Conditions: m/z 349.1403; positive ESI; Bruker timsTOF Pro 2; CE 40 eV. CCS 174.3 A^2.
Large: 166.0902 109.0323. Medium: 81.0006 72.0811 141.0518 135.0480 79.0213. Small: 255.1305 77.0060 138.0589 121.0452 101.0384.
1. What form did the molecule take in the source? [M+H]+
2. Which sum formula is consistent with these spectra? C15H22F2N2O3S
3. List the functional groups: sulfone; urea; benzene ring; aryl fluoride
4. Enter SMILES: CCS(=O)(=O)CC(C)N(C)C(=O)NCCc1ccc(F)cc1F
5. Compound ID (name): 1-[2-(2,4-difluorophenyl)ethyl]-3-[1-(ethanesulfonyl)propan-2-yl]-3-methylurea
